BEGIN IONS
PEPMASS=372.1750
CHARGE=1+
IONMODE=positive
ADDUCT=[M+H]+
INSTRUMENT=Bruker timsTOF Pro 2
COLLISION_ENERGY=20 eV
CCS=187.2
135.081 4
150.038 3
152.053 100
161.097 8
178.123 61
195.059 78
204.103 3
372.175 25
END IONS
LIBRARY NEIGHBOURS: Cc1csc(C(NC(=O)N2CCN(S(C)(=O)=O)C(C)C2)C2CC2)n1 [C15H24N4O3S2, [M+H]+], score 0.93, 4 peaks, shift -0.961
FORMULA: C20H25N3O2S
PRECURSOR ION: C20H26N3O2S+
FRAGMENTS: 195.059 C9H11N2OS+; 178.123 C11H16NO+; 152.053 C8H10NS+
SMILES: c1(OC)ccc2c(c1)CCCN(C(=O)NC(c1nc(C)cs1)C1CC1)C2
